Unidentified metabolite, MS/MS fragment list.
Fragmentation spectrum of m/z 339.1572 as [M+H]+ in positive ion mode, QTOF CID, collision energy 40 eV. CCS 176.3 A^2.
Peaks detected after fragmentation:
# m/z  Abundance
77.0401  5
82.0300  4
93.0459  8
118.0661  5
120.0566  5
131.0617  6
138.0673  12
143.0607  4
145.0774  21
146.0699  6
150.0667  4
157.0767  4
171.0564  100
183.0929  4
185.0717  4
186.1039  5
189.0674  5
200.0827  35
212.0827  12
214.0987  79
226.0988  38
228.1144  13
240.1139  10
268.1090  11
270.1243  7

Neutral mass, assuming [M+H]+: 339.1572 - 1.0073 = 338.1499 Da.
10 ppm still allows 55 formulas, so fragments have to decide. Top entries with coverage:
C14H19FN6O3 -1.0 ppm, 81%
C17H18N6O2 +2.4 ppm, 100%
C15H23N4O3P -2.5 ppm, 81%
C12H19ClN10 +4.9 ppm, 81%
The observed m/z 82.0300 matches C4H4NO+, which is contained in C17H18N6O2 and absent from C12H19ClN10.
The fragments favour C17H18N6O2 (+2.4 ppm; RDBE 12).
Assign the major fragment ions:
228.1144 C13H14N3O+, loss of C4H5N3O
226.0988 C13H12N3O+, loss of C4H7N3O
214.0987 C12H12N3O+, loss of C5H7N3O
212.0827 C12H10N3O+, loss of C5H9N3O
200.0827 C11H10N3O+, loss of C6H9N3O
171.0564 C10H7N2O+, loss of C7H12N4O
145.0774 C9H9N2+, loss of C8H10N4O2
Fragment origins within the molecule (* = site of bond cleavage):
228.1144 *CCN(C*)c1nccc(Oc2ccccc2)n1
226.0988 *CCN(C*)c1nccc(Oc2ccccc2)n1
171.0564 *c1nccc(Oc2ccccc2)n1
Final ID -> c1ccc(Oc2ccnc(N3CCOC(Cn4ccnn4)C3)n2)cc1 | C17H18N6O2
